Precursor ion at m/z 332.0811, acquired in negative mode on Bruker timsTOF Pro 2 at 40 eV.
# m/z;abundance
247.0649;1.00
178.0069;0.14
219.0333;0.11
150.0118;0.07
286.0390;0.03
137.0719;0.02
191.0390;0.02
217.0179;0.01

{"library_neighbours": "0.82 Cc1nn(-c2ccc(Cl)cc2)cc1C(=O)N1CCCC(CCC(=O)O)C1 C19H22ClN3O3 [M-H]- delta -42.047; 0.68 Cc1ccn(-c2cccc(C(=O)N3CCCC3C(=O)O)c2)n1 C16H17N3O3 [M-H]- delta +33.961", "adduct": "[M-H]-", "neutral_mass": "333.0880", "candidate_formulas": "C16H16ClN3O3 (+1.1 ppm), C14H12F5N3O (-5.0 ppm), C9H12F5N5O3 (+7.0 ppm), C9H10F3N9O2 (-7.7 ppm), C10H14F2N7O2P (-9.3 ppm); 74 CHNOPSFCl formulas within 10 ppm", "formula": "C16H16ClN3O3", "precursor_ion": "C16H15ClN3O3-", "fragments": "247.0649 C13H12ClN2O-, 219.0333 C11H8ClN2O-", "rdbe": "10", "smiles": "Cc1nn(-c2ccc(Cl)cc2)cc1C(=O)N1CCCC1C(=O)O"}
